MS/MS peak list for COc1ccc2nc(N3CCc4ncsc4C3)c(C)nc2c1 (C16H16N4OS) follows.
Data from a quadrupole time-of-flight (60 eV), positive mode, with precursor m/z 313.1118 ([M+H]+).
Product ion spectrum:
#1 97.011 = 0.08 <C5H5S+>
#2 105.057 = 0.07
#3 119.061 = 0.07
#4 131.060 = 0.09 <C8H7N2+>
#5 132.069 = 0.58 <C8H8N2+>
#6 146.072 = 0.07 <C8H8N3+>
#7 147.056 = 0.05
#8 158.072 = 0.27 <C9H8N3+>
#9 159.080 = 1.00
#10 160.064 = 0.19 <C9H8N2O+>
#11 174.069 = 0.08
#12 175.087 = 0.12 <C10H11N2O+>
#13 186.067 = 0.11 <C10H8N3O+>
#14 187.074 = 0.54 <C10H9N3O+>
#15 200.082 = 0.07 <C11H10N3O+>
#16 202.098 = 0.14 <C11H12N3O+>
